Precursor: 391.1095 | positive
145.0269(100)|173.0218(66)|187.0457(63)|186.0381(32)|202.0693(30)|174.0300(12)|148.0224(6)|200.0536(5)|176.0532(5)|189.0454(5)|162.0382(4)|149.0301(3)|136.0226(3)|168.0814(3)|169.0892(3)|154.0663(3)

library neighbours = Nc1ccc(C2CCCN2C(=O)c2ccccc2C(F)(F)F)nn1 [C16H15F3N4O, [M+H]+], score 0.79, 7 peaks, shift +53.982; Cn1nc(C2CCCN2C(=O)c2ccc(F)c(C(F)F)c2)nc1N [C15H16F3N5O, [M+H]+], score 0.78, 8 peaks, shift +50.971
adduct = [M+H]+
neutral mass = 390.1014
formula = C20H17F3N2OS
fragments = 176.0532 C10H10NS+; 173.0218 C8H4F3O+; 145.0269 C7H4F3+
groups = amide; benzene ring; piperidine; thiazole; trifluoromethyl
smiles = O=C(c1cccc(C(F)(F)F)c1)N1CCCC(c2nc3ccccc3s2)C1
instrument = Bruker timsTOF Pro 2
collision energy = 60 eV
ccs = 186.0
